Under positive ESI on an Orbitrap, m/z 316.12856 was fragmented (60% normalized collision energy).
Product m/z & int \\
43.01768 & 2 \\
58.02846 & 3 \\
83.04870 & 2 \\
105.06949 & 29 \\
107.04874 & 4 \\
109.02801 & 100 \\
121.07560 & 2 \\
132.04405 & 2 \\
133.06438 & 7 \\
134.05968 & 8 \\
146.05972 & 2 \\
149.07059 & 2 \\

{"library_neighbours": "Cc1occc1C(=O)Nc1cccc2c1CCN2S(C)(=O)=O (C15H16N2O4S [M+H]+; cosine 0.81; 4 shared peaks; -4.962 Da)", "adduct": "[M+H]+", "neutral_mass": "315.1219", "candidate_formulas": "C12H21F3NO3P (+0.5 ppm), C14H19F2N3OS (-1.3 ppm), C16H17N3O4 (-2.0 ppm), C10H22ClN3O6 (+5.0 ppm); 21 CHNOPSFCl formulas within 5 ppm", "formula": "C16H17N3O4", "precursor_ion": "C16H18N3O4+", "smiles": "CC(=NNC(=O)c1ccoc1C)c1ccccc1OCC(N)=O"}
